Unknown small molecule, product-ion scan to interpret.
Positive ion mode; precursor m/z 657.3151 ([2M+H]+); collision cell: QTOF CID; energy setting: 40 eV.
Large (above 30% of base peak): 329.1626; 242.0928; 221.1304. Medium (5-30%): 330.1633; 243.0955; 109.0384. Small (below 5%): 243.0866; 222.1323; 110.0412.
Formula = C17H20N4O3
Name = 2-methyl-N-[4-methyl-3-(morpholine-4-carbonyl)phenyl]-1H-imidazole-4-carboxamide
Smiles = n1c(C(=O)Nc2ccc(C)c(C(=O)N3CCOCC3)c2)c[nH]c1C
